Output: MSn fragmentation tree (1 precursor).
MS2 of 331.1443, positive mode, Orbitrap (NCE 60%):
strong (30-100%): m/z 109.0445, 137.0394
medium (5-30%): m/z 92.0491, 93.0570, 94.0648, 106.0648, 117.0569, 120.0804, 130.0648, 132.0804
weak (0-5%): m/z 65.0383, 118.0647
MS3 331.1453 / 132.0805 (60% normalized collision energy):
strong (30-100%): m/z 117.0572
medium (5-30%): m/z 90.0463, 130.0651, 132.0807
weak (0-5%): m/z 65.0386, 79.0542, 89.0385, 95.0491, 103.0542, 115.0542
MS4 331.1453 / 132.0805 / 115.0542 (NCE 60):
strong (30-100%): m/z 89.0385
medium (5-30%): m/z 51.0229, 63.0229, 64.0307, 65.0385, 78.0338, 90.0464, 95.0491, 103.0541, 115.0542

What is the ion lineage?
C18H20FN2O3+, minus C9H10FNO3 gives C9H10N+, minus H3N gives C9H7+
{"adduct": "[M+H]+", "formula": "C18H19FN2O3", "smiles": "O=C(NCC(CO)Cc1cccnc1)C1Cc2cc(F)ccc2O1"}
